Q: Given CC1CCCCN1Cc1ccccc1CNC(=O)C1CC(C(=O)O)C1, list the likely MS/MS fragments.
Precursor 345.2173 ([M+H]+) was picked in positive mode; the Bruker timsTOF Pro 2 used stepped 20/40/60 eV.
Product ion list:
91.0548 46
93.0705 84
99.0446 118
105.0705 26
118.0656 38
120.0814 604
127.0396 34
146.0604 61
200.1073 57
228.1023 77
246.1131 73
345.2189 999
CCS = 182.1
